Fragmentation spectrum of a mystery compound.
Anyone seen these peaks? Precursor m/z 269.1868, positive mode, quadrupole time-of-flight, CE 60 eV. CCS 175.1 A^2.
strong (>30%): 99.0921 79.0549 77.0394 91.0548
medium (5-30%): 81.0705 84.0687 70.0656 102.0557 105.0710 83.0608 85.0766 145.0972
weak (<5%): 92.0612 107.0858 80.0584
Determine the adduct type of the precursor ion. [M+H]+
Monoisotopic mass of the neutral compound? 268.1787
Precursor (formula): C14H25N2O3+
Fragment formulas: 102.0557 C4H8NO2+; 99.0921 C5H11N2+; 91.0548 C7H7+; 84.0687 C4H8N2+; 81.0705 C6H9+; 79.0549 C6H7+; 77.0394 C6H5+; 70.0656 C4H8N+
m/z 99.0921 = C5H11N2+
Which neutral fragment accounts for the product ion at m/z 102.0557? C10H17NO
Give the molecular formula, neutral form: C14H24N2O3
Unsaturation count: 4
Functional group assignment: carboxylic acid; amide; tertiary amine; piperazine
Name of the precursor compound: 2-[4-(3-cyclopentylpropanoyl)piperazin-1-yl]acetic acid
Enter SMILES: O=C(O)CN1CCN(C(=O)CCC2CCCC2)CC1
